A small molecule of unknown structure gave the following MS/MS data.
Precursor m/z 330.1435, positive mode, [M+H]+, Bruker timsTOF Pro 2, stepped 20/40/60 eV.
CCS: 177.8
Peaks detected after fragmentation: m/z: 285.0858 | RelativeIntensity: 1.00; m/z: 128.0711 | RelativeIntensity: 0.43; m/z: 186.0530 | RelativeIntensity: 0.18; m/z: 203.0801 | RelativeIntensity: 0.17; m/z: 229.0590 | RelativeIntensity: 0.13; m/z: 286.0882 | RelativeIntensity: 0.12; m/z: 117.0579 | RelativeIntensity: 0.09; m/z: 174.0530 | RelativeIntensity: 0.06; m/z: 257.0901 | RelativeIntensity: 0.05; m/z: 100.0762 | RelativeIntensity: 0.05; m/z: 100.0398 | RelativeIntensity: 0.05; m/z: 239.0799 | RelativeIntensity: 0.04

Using [M+H]+, the arithmetic 330.1435 - 1.0073 gives 329.1362 Da for M.
formula_candidates=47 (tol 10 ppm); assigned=C15H18F3N3O2; error=+3.4 ppm; rdbe=7
Annotated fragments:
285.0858 C13H12F3N2O2+, loss of dimethylamine or ethylamine (C2H7N)
257.0901 C12H12F3N2O+, loss of C3H7NO
229.0590 C10H8F3N2O+, loss of C5H11NO
203.0801 C9H10F3N2+, loss of C6H9NO2
186.0530 C9H7F3N+, loss of C6H12N2O2
174.0530 C8H7F3N+, loss of C7H12N2O2
128.0711 C6H10NO2+, loss of C9H9F3N2
100.0762 C5H10NO+, loss of C10H9F3N2O
100.0398 C4H6NO2+, loss of C11H13F3N2
Here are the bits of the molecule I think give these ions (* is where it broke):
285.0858 *C(=O)CCC(=O)N1CCc2ncc(C(F)(F)F)cc2C1
257.0901 *CCC(=O)N1CCc2ncc(C(F)(F)F)cc2C1
229.0590 *C(=O)N1CCc2ncc(C(F)(F)F)cc2C1
203.0801 *N1CCc2ncc(C(F)(F)F)cc2C1
Correct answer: CCNC(=O)CCC(=O)N1CCc2ncc(C(F)(F)F)cc2C1 with formula C15H18F3N3O2
